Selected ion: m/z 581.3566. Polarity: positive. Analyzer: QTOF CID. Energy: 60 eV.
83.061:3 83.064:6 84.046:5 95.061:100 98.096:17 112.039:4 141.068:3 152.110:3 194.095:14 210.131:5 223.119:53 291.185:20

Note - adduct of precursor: [2M+H]+. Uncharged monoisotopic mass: 290.1743. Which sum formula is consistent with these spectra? C15H22N4O2. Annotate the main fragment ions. 223.119 C10H15N4O2+; 112.039 C5H6NO2+; 98.096 C6H12N+; 95.061 C5H7N2+; 84.046 C4H6NO+; 83.061 C4H7N2+. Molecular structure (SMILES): Cn1nccc1CNC(=O)C1CC(=O)N(C2CCCC2)C1.
